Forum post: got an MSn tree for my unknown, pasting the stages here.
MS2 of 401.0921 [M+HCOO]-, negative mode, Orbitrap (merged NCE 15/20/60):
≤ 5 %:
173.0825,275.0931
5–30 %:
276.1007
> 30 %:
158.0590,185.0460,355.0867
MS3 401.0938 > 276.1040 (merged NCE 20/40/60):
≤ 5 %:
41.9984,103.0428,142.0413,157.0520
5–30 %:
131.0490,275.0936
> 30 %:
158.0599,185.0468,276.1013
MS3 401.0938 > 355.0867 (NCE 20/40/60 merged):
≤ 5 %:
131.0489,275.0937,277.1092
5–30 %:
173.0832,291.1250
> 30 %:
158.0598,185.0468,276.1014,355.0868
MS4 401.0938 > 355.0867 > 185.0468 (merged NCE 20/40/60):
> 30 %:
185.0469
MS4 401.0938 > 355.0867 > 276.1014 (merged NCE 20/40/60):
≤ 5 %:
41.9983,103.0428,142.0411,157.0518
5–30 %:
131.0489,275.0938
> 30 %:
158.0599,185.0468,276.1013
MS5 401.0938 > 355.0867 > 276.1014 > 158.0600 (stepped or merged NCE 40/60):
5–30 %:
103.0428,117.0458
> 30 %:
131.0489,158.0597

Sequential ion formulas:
C18H17N4O5S- -(CH2O2)-> C17H15N4O3S- -(C8H10O2S)-> C9H5N4O-
C18H17N4O5S- -(CH2O2)-> C17H15N4O3S- -(CH3O2S)-> C16H12N4O- -(C8H6O)-> C8H6N4-
{"formula": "C17H16N4O3S", "smiles": "c1c(NC(=O)c2ccc(CS(C)(=O)=O)cc2)cccc1-c1ncn[nH]1"}
